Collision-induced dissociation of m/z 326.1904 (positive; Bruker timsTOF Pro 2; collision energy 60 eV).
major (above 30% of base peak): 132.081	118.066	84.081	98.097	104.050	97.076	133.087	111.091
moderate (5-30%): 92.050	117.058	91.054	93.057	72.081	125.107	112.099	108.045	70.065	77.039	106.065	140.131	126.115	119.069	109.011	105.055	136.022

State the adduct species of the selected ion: [M+H]+. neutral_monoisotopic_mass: 325.1824. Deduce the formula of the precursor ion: C16H28N3O2S+. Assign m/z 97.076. C5H9N2+. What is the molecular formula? C16H27N3O2S. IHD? 5. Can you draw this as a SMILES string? CCN1CCN(C(C)CNc2ccccc2S(C)(=O)=O)CC1. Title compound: N-[2-(4-ethylpiperazin-1-yl)propyl]-2-methanesulfonylaniline.
